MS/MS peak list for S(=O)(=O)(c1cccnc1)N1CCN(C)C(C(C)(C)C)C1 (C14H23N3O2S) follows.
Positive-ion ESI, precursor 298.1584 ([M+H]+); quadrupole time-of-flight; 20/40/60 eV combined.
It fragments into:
up to 5%: 83.086 [C6H11+] 85.076 [C4H9N2+] 141.996 [C5H4NO2S+] | 5 to 30%: 70.065 [C4H8N+] 78.034 [C5H4N+] 98.097 [C6H12N+] 185.038 [C7H9N2O2S+] 199.054 [C8H11N2O2S+] 216.080 [C8H14N3O2S+] | over 30%: 99.092 [C5H11N2+] 228.081 [C9H14N3O2S+] 298.159 [C14H24N3O2S+]
CCS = 168.9
